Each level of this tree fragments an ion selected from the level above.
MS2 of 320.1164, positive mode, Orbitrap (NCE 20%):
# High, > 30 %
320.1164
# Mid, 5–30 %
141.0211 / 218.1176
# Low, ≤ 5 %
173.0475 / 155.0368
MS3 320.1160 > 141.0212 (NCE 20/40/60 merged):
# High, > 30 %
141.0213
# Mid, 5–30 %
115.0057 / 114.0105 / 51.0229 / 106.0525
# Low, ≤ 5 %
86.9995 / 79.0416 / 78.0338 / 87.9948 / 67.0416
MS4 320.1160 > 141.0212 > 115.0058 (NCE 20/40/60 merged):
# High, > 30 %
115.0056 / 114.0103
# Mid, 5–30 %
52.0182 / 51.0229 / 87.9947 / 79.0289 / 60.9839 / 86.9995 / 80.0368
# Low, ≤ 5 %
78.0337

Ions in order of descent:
C16H19ClN3O2+ -(C10H13NO2)-> C6H6ClN2+ -(C2H2)-> C4H4ClN2+
Which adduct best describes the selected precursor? [M+H]+. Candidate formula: C16H18ClN3O2. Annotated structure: Cc1cccc(OCC(=O)N2CC(Cn3cc(Cl)cn3)C2)c1.
